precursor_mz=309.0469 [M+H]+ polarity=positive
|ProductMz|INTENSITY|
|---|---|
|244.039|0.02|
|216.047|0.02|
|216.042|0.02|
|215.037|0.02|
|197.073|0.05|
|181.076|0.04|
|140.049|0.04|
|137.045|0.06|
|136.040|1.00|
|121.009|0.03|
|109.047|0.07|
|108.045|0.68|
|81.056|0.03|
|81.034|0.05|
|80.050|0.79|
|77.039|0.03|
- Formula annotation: C14H13ClN2O2S
- For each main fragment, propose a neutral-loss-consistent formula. 181.076 C12H9N2+, 136.040 C7H6NO2+, 108.045 C6H6NO+, 80.050 C5H6N+
- Any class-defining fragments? 77.039 = phenyl
- How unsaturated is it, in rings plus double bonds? 9
- Resolved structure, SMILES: CSc1ccc(NC(=O)c2ccc(C)[nH]c2=O)cc1Cl
- Instrument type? Bruker timsTOF Pro 2
- Which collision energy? 60 eV
- CCS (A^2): 172.4
